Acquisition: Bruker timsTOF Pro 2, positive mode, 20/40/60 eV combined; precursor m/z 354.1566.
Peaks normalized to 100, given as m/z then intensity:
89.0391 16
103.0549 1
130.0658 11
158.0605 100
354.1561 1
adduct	[M+H]+
neutral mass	353.1488
formula	C18H19N5O3
rdbe	12
groups	amide, benzene ring, indole, pyrrolidine
smiles	n1(C)c(C(=O)N2CC3COCC3(c3nnc(N)o3)C2)cc2ccccc21
